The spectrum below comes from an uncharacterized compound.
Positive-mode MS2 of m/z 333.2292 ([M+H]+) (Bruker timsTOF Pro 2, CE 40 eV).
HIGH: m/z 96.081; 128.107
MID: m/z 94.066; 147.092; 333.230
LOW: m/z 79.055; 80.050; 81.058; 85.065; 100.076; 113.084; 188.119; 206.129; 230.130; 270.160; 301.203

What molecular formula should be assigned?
C18H28N4O2
In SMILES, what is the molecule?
COC1CC(CN(C)C(=O)c2cc(N3CCCC3)ccn2)N(C)C1
